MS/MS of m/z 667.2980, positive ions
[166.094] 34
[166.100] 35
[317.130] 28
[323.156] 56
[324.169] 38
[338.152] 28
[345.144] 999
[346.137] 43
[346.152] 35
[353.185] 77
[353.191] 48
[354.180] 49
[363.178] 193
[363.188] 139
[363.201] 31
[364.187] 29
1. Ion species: [2M+Na]+
2. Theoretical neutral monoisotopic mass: 322.1542
3. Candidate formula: C17H18N6O
4. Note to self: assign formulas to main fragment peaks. 345.144 C17H18N6NaO+
5. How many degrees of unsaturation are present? 12
6. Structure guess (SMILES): Cc1ccnn1-c1ccc(C(=O)N2CCn3c(C)nnc3C2)cc1
7. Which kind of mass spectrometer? Bruker timsTOF Pro 2
8. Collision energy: 40 eV
9. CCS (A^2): 251.3
